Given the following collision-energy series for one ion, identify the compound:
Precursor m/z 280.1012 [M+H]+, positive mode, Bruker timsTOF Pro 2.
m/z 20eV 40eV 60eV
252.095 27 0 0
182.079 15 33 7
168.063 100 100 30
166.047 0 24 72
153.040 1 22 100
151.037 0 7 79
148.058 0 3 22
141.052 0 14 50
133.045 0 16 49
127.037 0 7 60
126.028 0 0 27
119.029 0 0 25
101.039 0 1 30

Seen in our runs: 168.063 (C9H8F2N+) tops the low-energy scan, 153.040 (C8H5F2N+) tops the high-energy scan.
Key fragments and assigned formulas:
182.079 C10H10F2N+, 168.063 C9H8F2N+, 166.047 C9H6F2N+, 153.040 C8H5F2N+, 151.037 C9H5F2+, 141.052 C8H7F2+, 133.045 C9H6F+, 127.037 C7H5F2+
Provide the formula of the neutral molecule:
C12H11F2N5O
Annotated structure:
O=C(Cn1cnnn1)N1CCc2c(F)ccc(F)c2C1
